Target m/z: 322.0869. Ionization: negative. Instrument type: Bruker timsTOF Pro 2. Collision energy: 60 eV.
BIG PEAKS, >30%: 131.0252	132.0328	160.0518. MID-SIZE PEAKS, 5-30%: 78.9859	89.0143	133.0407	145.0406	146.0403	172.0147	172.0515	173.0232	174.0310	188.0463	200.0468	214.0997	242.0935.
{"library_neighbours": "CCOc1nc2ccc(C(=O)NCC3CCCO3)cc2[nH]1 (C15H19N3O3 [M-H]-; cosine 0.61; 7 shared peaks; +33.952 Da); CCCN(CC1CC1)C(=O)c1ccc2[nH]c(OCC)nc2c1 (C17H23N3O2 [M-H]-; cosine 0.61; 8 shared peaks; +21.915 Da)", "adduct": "[M-H]-", "candidate_formulas": "C14H17N3O4S (+0.6 ppm), C13H15FN5O2P (-1.7 ppm), C13H19ClFNO5 (+1.9 ppm), C14H17F4NOS (-7.8 ppm), C10H19ClN5O3P (+8.6 ppm); 65 CHNOPSFCl formulas within 10 ppm", "formula": "C14H17N3O4S", "smiles": "CS(=O)(=O)CC1CCN(C(=O)c2c[nH]nc2-c2ccoc2)C1"}
